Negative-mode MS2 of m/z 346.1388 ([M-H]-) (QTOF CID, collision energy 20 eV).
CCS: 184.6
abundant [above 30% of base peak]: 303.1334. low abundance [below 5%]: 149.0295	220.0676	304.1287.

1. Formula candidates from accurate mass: C15H20F3N3O3 (+1.2 ppm), C11H19F2N9S (+2.5 ppm), C23H22ClN (+5.8 ppm); 61 CHNOPSFCl formulas within 10 ppm
2. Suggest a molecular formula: C15H20F3N3O3
3. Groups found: amide; urea; benzene ring; trifluoromethyl
4. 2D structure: CC(C)Oc1ccc(CNC(=O)C(C)NC(N)=O)c(C(F)(F)F)c1
5. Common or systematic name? 2-(carbamoylamino)-N-{[4-(propan-2-yloxy)-2-(trifluoromethyl)phenyl]methyl}propanamide
